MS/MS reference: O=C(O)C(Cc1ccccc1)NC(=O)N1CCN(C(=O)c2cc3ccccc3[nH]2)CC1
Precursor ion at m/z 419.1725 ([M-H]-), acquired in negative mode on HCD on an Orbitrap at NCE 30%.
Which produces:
large, 30-100%: m/z 147.0439	190.0495
medium, 5-30%: m/z 41.9979 [CNO-]	228.1124
